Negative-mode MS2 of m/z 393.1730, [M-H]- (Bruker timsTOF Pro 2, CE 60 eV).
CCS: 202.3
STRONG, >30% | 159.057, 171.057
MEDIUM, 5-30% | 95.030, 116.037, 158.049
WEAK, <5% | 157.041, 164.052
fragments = 171.057 C10H7N2O-, 159.057 C9H7N2O-, 158.049 C9H6N2O-
formula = C22H23FN4O2
smiles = O=C(c1ccc(F)cc1)N1CCCN(CCc2nc3ccccc3c(=O)[nH]2)CC1
